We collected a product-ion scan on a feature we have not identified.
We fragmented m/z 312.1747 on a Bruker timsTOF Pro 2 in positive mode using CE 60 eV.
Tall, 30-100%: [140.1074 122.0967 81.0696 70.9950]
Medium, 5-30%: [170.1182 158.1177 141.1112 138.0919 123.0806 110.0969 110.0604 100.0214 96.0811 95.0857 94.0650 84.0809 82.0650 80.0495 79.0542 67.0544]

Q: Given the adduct [M+H]+, what is the neutral mass? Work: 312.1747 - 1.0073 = 311.1674 Da.
10 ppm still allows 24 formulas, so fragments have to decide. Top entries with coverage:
C15H25N3O2S +2.2 ppm, 98%
C17H26ClNO2 +7.1 ppm, 75%
C8H22FN9OS +7.1 ppm, 98%
C17H23F2NO2 -7.3 ppm, 98%
C16H26NO3P +7.7 ppm, 75%
The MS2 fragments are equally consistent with C15H25N3O2S and with C17H23F2NO2; C15H25N3O2S is the formula (+2.2 ppm, RDBE 5).
Product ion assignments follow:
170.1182 C9H16NO2+, loss of C6H10N2S
140.1074 C8H14NO+, loss of C7H12N2OS
138.0919 C8H12NO+, loss of C7H14N2OS
122.0967 C8H12N+, loss of C7H14N2O2S
95.0857 C7H11+, loss of C8H15N3O2S
84.0809 C5H10N+, loss of C10H16N2O2S; tetrahydropyridinium (piperidine type)
81.0696 C6H9+, loss of C9H17N3O2S
Here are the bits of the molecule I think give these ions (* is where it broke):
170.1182 *CN1CCCCC1CCC(=O)O*
140.1074 *C(=O)CCC1CCCCN1*
138.0919 *C(=O)CCC1CCCCN1*
122.0967 *CCC1CCCCN1C*
Verdict: tert-butyl 3-{1-[(1,2,3-thiadiazol-4-yl)methyl]piperidin-2-yl}propanoate, formula C15H25N3O2S, SMILES CC(C)(C)OC(=O)CCC1CCCCN1Cc1csnn1.
